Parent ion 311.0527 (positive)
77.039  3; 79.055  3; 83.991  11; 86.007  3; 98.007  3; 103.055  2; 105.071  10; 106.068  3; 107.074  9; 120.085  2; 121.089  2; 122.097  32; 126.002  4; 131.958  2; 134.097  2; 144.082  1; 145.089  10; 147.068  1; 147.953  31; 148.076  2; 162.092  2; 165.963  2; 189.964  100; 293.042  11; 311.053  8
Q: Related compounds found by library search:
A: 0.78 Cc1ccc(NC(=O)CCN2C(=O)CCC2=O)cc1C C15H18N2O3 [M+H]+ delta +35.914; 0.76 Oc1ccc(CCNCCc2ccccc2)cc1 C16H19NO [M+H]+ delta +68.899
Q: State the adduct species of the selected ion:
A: [M+H]+
Q: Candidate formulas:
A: C13H14N2O3S2 (+2.7 ppm), C17H10O6 (-7.5 ppm), C8H12FN4O6P (-7.8 ppm); 85 CHNOPSFCl formulas within 10 ppm
Q: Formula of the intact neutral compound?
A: C13H14N2O3S2
Q: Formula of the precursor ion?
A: C13H15N2O3S2+
Q: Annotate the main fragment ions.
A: 293.042 C13H13N2O2S2+, 189.964 C5H4NO3S2+, 147.953 C3H2NO2S2+, 122.097 C8H12N+, 83.991 C3H2NS+
Q: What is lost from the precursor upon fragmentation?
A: H2O (water) to 293.042
Q: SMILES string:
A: Cc1cc(C)cc(NC(=O)CS(=O)(=O)c2nccs2)c1
Q: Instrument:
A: Bruker timsTOF Pro 2
Q: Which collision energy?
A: stepped 20/40/60 eV
Q: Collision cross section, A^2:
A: 169.4
